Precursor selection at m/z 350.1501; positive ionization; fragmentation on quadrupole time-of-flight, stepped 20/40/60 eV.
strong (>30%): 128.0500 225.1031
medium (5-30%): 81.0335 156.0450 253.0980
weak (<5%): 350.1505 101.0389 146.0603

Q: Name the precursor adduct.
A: [M+H]+
Q: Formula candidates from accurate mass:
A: C20H19N3O3 (+0.5 ppm), C16H23F3NO2P (+2.8 ppm), C15H19F4N3O2 (+4.2 ppm), C10H20FN9O2S (-4.7 ppm), C13H16FN9O2 (+4.9 ppm); 65 CHNOPSFCl formulas within 10 ppm
Q: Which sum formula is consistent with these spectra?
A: C20H19N3O3
Q: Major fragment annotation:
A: 253.0980 C15H13N2O2+; 225.1031 C14H13N2O+; 156.0450 C10H6NO+; 128.0500 C9H6N+; 81.0335 C5H5O+
Q: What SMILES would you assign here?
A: O=C(NCc1ccco1)C1CCCN1C(=O)c1ccc2ccccc2n1
